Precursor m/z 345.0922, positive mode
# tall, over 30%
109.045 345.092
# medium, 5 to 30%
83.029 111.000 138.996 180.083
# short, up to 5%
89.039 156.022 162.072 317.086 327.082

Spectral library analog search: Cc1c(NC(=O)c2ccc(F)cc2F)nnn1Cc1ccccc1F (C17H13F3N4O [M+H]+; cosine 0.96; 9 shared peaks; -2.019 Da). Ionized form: [M+H]+. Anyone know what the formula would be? C17H14ClFN4O. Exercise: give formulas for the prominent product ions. 138.996 C7H4ClO+, 111.000 C6H4Cl+, 109.045 C7H6F+. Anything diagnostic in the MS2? 109.045 = fluorobenzyl. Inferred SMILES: Cc1c(NC(=O)c2cccc(Cl)c2)nnn1Cc1ccccc1F. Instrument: Bruker timsTOF Pro 2. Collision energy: stepped 20/40/60 eV. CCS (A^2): 182.4.
